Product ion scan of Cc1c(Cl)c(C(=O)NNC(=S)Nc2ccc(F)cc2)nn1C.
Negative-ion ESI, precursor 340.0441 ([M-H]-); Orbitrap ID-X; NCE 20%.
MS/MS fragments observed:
[135.0357 15, 169.0277 9, 187.0382 78, 306.0551 100, 340.0428 13]
